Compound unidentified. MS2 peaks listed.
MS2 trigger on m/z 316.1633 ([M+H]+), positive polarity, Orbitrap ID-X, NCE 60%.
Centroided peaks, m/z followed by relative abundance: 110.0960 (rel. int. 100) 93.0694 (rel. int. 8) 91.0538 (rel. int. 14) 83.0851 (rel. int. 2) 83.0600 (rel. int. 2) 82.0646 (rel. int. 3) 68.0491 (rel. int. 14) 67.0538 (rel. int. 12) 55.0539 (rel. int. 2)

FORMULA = C15H20F3N3O
SMILES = Cc1cnn(C2CC3CCC(C2)N3C(=O)CCC(F)(F)F)c1
